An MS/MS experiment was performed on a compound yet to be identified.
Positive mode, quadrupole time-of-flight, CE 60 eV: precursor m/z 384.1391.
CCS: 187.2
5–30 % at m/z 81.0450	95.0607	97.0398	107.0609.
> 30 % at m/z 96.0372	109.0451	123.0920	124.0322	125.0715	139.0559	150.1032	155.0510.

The [M+H]+ assignment implies a neutral mass of 384.1391 - 1.0073 = 383.1318 Da.
Within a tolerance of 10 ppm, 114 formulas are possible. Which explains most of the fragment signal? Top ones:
C15H16F3N7O2 +0.2 ppm, 100%
C17H22FN3O4S +0.8 ppm, 100%
C20H19ClFN5 +1.4 ppm, 100%
The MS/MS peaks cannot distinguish C17H22FN3O4S from C15H16F3N7O2. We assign C17H22FN3O4S (+0.8 ppm error, RDBE 8).
Consistent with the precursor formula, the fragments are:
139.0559 C8H8FO+, loss of C9H15N3O3S
123.0920 C7H11N2+, loss of C10H12FNO4S
109.0451 C7H6F+, loss of C10H17N3O4S; fluorobenzyl
107.0609 C6H7N2+, loss of C11H16FNO4S
97.0398 C4H5N2O+, loss of C13H18FNO3S
96.0372 C6H5F+, loss of C11H18N3O4S
95.0607 C5H7N2+, loss of C12H16FNO4S
81.0450 C4H5N2+, loss of C13H18FNO4S
On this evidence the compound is 2-(1-ethyl-1H-pyrazol-4-yl)-4-(3-fluoro-4-methoxy-2-methylbenzenesulfonyl)morpholine (C17H22FN3O4S), SMILES CCn1cc(C2CN(S(=O)(=O)c3ccc(OC)c(F)c3C)CCO2)cn1.
